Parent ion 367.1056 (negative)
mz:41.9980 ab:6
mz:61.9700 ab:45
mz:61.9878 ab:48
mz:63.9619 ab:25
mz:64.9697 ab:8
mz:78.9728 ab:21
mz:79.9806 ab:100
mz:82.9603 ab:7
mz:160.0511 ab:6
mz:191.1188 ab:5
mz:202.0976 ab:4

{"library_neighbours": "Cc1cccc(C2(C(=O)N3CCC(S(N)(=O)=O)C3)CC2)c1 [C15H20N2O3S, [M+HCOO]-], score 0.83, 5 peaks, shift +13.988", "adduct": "[M-H]-", "neutral_mass": "368.1130", "formula": "C13H19F3N4O3S", "fragments": "79.9806 H2NO2S-; 78.9728 HNO2S-; 64.9697 HO2S-; 63.9619 O2S-; 61.9700 NOS-", "smiles": "C(=O)(c1cn(CC(F)(F)F)nc1C)N1CCCC(CS(N)(=O)=O)C1", "instrument": "Orbitrap ID-X", "collision_energy": "60% (normalized)"}
